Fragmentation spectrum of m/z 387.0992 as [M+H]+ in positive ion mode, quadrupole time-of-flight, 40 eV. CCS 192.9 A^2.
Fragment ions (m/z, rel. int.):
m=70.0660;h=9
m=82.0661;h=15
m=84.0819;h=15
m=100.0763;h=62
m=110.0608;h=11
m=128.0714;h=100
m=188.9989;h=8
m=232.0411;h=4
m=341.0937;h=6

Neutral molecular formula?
C16H20Cl2N4O3
Molecular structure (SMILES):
O=C(O)C1CCCN1CC(=O)N1CCN(c2ncc(Cl)cc2Cl)CC1
